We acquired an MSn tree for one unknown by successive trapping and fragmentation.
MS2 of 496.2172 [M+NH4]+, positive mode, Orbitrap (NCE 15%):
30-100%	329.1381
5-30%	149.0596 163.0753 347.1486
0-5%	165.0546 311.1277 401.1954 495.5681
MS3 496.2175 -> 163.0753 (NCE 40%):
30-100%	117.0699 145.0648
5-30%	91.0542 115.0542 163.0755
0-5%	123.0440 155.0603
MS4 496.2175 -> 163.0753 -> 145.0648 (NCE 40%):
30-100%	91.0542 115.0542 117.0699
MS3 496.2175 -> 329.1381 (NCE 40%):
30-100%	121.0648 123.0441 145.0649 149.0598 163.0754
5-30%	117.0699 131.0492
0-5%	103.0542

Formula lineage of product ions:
C24H34NO10+ -(C14H23NO8)-> C10H11O2+ -(H2O)-> C10H9O+
C24H34NO10+ -(C5H13NO5)-> C19H21O5+
formula	C24H30O10
class	Diarylheptanoids / Linear diarylheptanoids
smiles	O=C(CCc1ccc(O)c(O)c1)CC(CCc1ccc(O)c(O)c1)OC1OCC(O)C(O)C1O
name	Oregonin
reported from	Alnus hirsuta, Alnus japonica, among others
